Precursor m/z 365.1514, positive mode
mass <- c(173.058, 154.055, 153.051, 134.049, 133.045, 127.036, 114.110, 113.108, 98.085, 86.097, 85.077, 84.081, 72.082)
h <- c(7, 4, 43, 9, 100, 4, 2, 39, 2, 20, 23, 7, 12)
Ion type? [M+H]+
Which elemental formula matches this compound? C16H23F3N2O2S
Composition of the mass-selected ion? C16H24F3N2O2S+
Which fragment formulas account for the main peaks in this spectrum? 153.051 C9H7F2+; 133.045 C9H6F+; 113.108 C6H13N2+; 86.097 C5H12N+; 85.077 C4H9N2+
Which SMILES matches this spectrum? CC(C)N1CCN(S(=O)(=O)CCc2ccc(C(F)(F)F)cc2)CC1
Instrument: Bruker timsTOF Pro 2
Collision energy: 60 eV
CCS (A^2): 179.5
